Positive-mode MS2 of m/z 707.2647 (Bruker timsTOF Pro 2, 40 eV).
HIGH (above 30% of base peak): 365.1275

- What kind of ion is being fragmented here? [2M+Na]+
- Which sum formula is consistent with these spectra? C19H19FN2O3
- Annotated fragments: 365.1275 C19H19FN2NaO3+
